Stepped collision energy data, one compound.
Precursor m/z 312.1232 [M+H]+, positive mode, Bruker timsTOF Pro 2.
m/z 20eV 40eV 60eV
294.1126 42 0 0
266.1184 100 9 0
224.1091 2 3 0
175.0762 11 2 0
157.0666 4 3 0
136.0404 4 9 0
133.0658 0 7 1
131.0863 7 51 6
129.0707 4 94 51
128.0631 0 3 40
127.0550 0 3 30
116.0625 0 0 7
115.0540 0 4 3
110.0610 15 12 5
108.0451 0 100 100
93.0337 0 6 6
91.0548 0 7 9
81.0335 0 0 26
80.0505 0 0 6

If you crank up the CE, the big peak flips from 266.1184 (C17H16NO2+) to 108.0451 (C6H6NO+).
- Main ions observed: 294.1126 C18H16NO3+, 266.1184 C17H16NO2+, 175.0762 C11H11O2+, 131.0863 C10H11+, 129.0707 C10H9+, 128.0631 C10H8+, 127.0550 C10H7+, 110.0610 C6H8NO+
- Provide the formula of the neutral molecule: C18H17NO4
- Output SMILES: O=C(CC1(C(=O)O)Cc2ccccc2C1)Nc1ccc(O)cc1
